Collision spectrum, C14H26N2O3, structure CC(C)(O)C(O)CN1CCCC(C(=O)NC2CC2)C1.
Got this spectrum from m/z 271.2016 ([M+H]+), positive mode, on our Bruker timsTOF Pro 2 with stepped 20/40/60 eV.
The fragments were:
271.2020  100 C14H27N2O3+
181.1337  36 C10H17N2O+
196.1334  13 C11H18NO2+
168.1384  11 C10H18NO+
96.0809  8 C6H10N+
138.0917  7 C8H12NO+
156.1019  6 C8H14NO2+
186.1491  6 C10H20NO2+
Ion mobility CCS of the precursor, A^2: 165.7
